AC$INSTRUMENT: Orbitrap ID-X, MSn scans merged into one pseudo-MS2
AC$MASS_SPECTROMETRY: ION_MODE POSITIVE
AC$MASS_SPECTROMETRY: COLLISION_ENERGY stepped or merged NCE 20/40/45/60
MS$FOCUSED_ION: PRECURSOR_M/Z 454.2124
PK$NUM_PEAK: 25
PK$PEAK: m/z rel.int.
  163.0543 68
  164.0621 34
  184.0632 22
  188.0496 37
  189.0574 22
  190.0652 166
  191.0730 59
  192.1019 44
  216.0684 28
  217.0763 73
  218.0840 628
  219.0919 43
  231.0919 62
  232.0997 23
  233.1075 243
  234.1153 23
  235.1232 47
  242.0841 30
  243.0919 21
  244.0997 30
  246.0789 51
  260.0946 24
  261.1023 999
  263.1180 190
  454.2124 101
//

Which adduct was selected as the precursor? [M+H]+
Neutral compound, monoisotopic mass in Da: 453.2052
The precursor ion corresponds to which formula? C28H28N3O3+
Major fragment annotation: 263.1180 C17H15N2O+, 261.1023 C17H13N2O+, 233.1075 C16H13N2+, 231.0919 C16H11N2+, 218.0840 C15H10N2+, 217.0763 C15H9N2+, 191.0730 C14H9N+, 190.0652 C14H8N+
Looking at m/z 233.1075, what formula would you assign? C16H13N2+
The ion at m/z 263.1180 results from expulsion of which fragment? C11H13NO2
What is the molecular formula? C28H27N3O3
Sum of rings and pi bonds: 17
Which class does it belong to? Organoheterocyclic compounds > Pyrroles > Substituted pyrroles
Substructures: amide, methoxy, benzene ring, pyridine
Library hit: SIS3 free base
Top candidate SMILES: COc1cc2c(cc1OC)CN(C(=O)C=Cc1c(-c3ccccc3)n(C)c3ncccc13)CC2
